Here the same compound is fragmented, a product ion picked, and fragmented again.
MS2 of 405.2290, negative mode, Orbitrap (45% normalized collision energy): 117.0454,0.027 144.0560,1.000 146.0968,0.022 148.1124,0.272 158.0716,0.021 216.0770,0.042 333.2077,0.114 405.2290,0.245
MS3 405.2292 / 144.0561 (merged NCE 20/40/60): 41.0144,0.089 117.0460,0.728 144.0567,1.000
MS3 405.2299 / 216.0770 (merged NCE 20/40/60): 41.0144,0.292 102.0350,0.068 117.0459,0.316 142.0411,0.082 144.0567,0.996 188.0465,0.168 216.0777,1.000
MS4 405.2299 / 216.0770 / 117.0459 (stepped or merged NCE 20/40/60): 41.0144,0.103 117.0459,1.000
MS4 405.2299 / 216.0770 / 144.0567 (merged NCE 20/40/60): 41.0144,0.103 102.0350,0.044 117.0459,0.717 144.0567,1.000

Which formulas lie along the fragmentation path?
C24H29N4O2-, minus C16H23NO2 gives C8H6N3-
C24H29N4O2-, minus C13H19N gives C11H10N3O2-, minus C3H4O2 gives C8H6N3-
What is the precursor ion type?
[M-H]-
Determine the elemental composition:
C24H30N4O2
What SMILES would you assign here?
CCCCN(CCCNc1nc(C(=O)OCC)nc2ccccc12)c1ccccc1
